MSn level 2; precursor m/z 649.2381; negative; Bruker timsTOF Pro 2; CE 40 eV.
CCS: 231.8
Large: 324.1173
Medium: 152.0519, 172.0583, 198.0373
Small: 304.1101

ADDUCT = [2M-H]-
FORMULA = C15H17F2N3O3
FRAGMENTS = 198.0373 C9H6F2NO2-; 172.0583 C8H8F2NO-; 152.0519 C8H7FNO-
SMILES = CCc1onc(C)c1NC(=O)NCCc1c(F)cc(O)cc1F
